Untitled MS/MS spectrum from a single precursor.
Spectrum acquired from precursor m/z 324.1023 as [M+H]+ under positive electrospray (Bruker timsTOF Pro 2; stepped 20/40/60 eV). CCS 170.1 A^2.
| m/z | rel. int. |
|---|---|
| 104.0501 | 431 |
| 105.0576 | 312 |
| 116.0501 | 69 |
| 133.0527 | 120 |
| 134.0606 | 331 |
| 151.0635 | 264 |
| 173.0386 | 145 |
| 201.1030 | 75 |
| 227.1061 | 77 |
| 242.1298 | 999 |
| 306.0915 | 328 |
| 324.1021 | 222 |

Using [M+H]+, the arithmetic 324.1023 - 1.0073 gives 323.0950 Da for M.
65 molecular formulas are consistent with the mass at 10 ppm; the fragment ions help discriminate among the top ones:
C14H15ClFN5O +0.3 ppm, 90%
C12H11F2N7O2 +2.5 ppm, 68%
C14H17N3O4S +3.2 ppm, 100%
C12H14FN7OS -4.4 ppm, 81%
C14H17F4NOS -5.2 ppm, 74%
Best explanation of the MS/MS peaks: C14H17N3O4S (+3.2 ppm, RDBE 8).
The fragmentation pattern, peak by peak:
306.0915 C14H16N3O3S+, loss of water (H2O)
151.0635 C8H9NO2+, loss of C6H9N2O2S
134.0606 C8H8NO+, loss of C6H10N2O3S
133.0527 C8H7NO+, loss of C6H11N2O3S
116.0501 C8H6N+, loss of C6H12N2O4S
105.0576 C7H7N+, loss of C7H11N2O4S
104.0501 C7H6N+, loss of C7H12N2O4S
Annotation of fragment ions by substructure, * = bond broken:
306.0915 *C(=O)c1ccccc1N(C)S(=O)(=O)c1cn(CC)c(C)n1
151.0635 *N(C)c1ccccc1C(=O)O
134.0606 *C(=O)c1ccccc1N(*)C
133.0527 *C(=O)c1ccccc1N(*)C
Everything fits O=C(O)c1ccccc1N(C)S(=O)(=O)c1cn(CC)c(C)n1, a C14H17N3O4S molecule.
